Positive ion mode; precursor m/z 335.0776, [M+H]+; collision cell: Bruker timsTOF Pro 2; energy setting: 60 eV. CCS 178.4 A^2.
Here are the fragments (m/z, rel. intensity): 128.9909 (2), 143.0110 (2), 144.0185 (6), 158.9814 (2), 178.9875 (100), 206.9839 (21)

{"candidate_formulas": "C16H18Cl2F2O (+0.1 ppm), C10H24ClN2O2PS2 (-0.6 ppm), C14H14ClF3N2O2 (+2.2 ppm), C12H18F4O2S2 (+5.7 ppm), C17H15FO4S (+8.4 ppm); 100 CHNOPSFCl formulas within 10 ppm", "formula": "C14H14ClF3N2O2", "precursor_ion": "C14H15ClF3N2O2+", "rdbe": "7", "groups": "amide, lactam, benzene ring, trifluoromethyl, aryl chloride", "smiles": "N1C(=O)CCC1(C)CNC(=O)c1ccc(Cl)c(C(F)(F)F)c1"}
